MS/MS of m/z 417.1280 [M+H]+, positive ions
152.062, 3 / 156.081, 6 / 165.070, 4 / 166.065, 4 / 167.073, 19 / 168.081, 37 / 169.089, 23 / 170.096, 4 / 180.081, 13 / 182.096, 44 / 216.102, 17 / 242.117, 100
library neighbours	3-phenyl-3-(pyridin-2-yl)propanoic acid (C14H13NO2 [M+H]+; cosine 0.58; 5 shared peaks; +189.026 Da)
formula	C21H21FN2O4S
class	Indoles and derivatives / Carbazoles
smiles	O=C(O)CCn1c2c(c3ccccc31)CC(NS(=O)(=O)c1ccc(F)cc1)CC2
name	Ramatroban
instrument	Orbitrap ID-X, MSn scans merged into one pseudo-MS2
collision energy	NCE 20/30/40/60 merged
